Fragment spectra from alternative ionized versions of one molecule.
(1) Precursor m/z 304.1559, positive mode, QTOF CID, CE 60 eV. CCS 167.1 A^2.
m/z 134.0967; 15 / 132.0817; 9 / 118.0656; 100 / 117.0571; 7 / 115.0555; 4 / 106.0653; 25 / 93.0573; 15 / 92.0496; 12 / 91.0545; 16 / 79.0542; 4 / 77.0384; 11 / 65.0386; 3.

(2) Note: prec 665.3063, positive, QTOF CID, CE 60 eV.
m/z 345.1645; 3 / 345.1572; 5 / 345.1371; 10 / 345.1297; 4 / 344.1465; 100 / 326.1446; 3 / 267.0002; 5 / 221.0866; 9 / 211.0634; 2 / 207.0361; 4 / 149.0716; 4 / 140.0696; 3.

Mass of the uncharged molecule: 321.1592 from 304.1559 as [M+H-H2O]+, 321.1585 from 665.3063 as [2M+Na]+.
{"formula": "C18H19N5O", "fragments": "from the [2M+Na]+ precursor, 344.1465 C18H19N5NaO+; 149.0716 C8H9N2O+", "smiles": "CC(CNc1ccccc1)NC(=O)c1cc(-n2cccn2)ccn1"}
